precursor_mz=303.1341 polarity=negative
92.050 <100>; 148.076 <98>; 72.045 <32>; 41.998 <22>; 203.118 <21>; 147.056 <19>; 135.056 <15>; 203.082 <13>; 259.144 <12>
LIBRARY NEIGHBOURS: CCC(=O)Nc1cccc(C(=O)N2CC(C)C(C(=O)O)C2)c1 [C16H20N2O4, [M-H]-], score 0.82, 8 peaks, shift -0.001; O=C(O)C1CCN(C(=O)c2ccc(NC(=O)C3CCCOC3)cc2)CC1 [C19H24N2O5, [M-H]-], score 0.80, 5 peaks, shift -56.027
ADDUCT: [M-H]-
CANDIDATE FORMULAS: C11H21ClN6O2 (-0.2 ppm), C10H21N6O3P (+0.3 ppm), C16H20N2O4 (-3.1 ppm); 15 CHNOPSFCl formulas within 5 ppm
FORMULA: C16H20N2O4
PRECURSOR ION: C16H19N2O4-
DIAGNOSTIC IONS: 41.998 = cyanate
SMILES: CCC(=O)Nc1cccc(C(=O)N2CCCC(C(=O)O)C2)c1
INSTRUMENT: Orbitrap ID-X
COLLISION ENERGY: NCE 60%
